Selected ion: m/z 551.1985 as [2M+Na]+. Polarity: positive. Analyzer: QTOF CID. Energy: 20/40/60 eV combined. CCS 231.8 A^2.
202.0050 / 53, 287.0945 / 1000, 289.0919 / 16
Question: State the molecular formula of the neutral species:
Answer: C12H16N4OS
Question: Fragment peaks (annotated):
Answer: 287.0945 C12H16N4NaOS+, 202.0050 C7H5N3NaOS+
Question: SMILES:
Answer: N(Cc1cn2ccsc2n1)C(=O)NC1CC(C)C1
